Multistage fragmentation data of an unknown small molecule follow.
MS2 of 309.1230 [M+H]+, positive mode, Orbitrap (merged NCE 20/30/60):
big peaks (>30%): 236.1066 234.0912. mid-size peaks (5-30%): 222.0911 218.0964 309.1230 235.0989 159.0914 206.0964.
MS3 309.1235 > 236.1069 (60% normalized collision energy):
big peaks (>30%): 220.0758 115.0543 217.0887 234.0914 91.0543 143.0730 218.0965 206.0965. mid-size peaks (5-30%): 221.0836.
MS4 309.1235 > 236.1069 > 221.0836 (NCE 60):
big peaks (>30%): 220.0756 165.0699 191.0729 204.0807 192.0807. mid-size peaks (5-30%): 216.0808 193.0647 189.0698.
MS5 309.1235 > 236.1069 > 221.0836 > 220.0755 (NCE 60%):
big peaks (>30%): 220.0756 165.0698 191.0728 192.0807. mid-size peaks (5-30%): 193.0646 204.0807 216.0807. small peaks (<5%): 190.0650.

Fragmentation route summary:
C18H17N2O3+ -(C2H3NO2)-> C16H14NO+ -(CH3)-> C15H11NO+ -(H)-> C15H10NO+
1. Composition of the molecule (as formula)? C18H16N2O3
2. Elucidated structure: O=C(O)C1Cc2c([nH]c3ccccc23)C(c2ccc(O)cc2)N1
3. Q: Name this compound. 1-(4-hydroxyphenyl)-2,3,4,9-tetrahydro-1H-beta-carboline-3-carboxylic acid
